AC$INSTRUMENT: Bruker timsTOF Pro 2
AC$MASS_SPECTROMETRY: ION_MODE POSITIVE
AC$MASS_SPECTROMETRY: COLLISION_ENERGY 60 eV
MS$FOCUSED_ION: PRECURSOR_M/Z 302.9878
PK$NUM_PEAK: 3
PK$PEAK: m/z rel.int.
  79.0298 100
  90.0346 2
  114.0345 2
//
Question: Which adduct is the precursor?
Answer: [M+H]+
Question: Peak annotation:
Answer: 79.0298 C4H3N2+
Question: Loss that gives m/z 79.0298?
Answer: C8H5BrN2O
Question: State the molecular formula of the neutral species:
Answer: C12H7BrN4O
Question: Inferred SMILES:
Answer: Brc1ccccc1-c1noc(-c2cnccn2)n1
